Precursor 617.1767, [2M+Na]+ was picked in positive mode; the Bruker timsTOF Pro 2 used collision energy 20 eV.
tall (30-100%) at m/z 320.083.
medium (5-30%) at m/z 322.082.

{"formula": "C16H15N3OS", "fragments": "320.083 C16H15N3NaOS+"}
